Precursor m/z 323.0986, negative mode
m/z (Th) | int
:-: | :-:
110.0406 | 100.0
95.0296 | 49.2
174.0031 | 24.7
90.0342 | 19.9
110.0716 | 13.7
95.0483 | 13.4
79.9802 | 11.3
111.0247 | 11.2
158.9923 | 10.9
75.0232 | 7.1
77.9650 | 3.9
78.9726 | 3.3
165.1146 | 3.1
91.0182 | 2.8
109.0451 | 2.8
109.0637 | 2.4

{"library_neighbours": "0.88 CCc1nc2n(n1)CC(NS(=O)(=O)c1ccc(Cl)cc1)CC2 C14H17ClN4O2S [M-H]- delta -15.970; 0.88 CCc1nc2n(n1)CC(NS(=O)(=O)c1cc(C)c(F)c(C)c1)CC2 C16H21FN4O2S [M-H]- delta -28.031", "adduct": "[M-H]-", "neutral_mass": "324.1056", "candidate_formulas": "C14H17FN4O2S (+0.8 ppm), C17H16N4OS (+4.3 ppm), C10H17FN4O7 (-6.9 ppm), C11H19Cl2FN6 (+8.2 ppm), C17H19F2O2P (-9.9 ppm); 62 CHNOPSFCl formulas within 10 ppm", "formula": "C14H17FN4O2S", "fragments": "174.0031 C6H5FNO2S-, 110.0716 C5H8N3-, 95.0296 C6H4F-", "name": "N-{2-ethyl-5H,6H,7H,8H-[1,2,4]triazolo[1,5-a]pyridin-6-yl}-3-fluorobenzene-1-sulfonamide", "smiles": "CCc1nc2n(n1)CC(NS(=O)(=O)c1cccc(F)c1)CC2", "instrument": "Bruker timsTOF Pro 2", "collision_energy": "60 eV", "ccs": "175.6"}
